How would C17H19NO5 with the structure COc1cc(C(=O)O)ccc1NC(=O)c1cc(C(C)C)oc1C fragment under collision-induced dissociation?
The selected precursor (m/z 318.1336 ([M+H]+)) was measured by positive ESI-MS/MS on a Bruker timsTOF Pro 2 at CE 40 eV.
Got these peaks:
strong (>30%): 151.0761 [C9H11O2+]
medium (5-30%): 81.0708 [C6H9+] 109.0656 [C7H9O+] 150.0557 [C8H8NO2+]
weak (<5%): 79.0557 [C6H7+] 105.0708 [C8H9+] 122.0603 [C7H8NO+] 133.0658 [C9H9O+] 270.0769 [C15H12NO4+]
